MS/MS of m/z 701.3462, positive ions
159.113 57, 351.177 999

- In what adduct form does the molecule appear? [2M+H]+
- Formula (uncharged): C15H22N6O4
- What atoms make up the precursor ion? C30H45N12O8+
- Which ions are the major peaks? 351.177 C15H23N6O4+; 159.113 C7H15N2O2+
- Unsaturation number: 8
- Which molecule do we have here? ethyl 4-[(1,3-dimethyl-2,6-dioxo-2,3,6,7-tetrahydro-1H-purin-8-yl)methyl]piperazine-1-carboxylate
- Identify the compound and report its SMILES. CCOC(=O)N1CCN(Cc2nc3c([nH]2)c(=O)n(C)c(=O)n3C)CC1
- Instrument: Bruker timsTOF Pro 2
- Which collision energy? 20 eV
- CCS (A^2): 264.7
